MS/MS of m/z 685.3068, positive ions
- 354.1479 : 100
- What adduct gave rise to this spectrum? [2M+Na]+
- Molecular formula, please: C19H22FNO3
- Peak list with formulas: 354.1479 C19H22FNNaO3+
- MS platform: Bruker timsTOF Pro 2
- Which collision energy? 20/40/60 eV combined
- Collision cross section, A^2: 269.2
